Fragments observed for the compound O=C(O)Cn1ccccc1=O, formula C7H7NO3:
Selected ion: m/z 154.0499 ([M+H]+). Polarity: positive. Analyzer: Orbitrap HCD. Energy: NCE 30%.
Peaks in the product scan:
154.0495[3.4]
136.0390[19.9]
126.0546[14.7]
108.0441[91.1]
96.0441[12.0]
80.0491[100.0]
